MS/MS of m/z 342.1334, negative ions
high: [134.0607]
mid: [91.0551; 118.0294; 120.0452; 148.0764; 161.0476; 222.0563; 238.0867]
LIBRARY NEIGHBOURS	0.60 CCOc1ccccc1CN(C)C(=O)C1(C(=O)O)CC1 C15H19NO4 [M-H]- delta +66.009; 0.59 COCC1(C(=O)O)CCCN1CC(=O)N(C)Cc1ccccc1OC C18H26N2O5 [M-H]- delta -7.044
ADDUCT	[M-H]-
FORMULA	C19H21NO5
PRECURSOR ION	C19H20NO5-
FRAGMENTS	161.0476 C9H7NO2-; 148.0764 C9H10NO-; 134.0607 C8H8NO-; 91.0551 C7H7-
SMILES	C(O)C(c1ccc(OC)cc1)N(C)C(=O)c1cc(C(=O)O)ccc1C
INSTRUMENT	Orbitrap ID-X
COLLISION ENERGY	NCE 60
